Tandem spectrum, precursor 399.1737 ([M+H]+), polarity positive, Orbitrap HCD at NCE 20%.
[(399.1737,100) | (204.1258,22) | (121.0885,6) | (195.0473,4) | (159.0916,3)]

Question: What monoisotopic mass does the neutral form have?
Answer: 398.1664
Question: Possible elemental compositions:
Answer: C22H26N2O3S (0.0 ppm), C14H25ClF6N4 (-1.9 ppm), C23H19FN6 (+2.3 ppm); 60 CHNOPSFCl formulas within 5 ppm
Question: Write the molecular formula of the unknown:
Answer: C22H26N2O3S
Question: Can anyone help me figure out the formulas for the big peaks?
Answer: 204.1258 C12H16N2O+; 195.0473 C10H11O2S+; 121.0885 C8H11N+
Question: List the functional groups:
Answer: lactam, sulfonamide, benzene ring
Question: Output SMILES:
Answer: Cc1ccc(N2CC(CNS(=O)(=O)c3ccc4c(c3)CCCC4)CC2=O)cc1
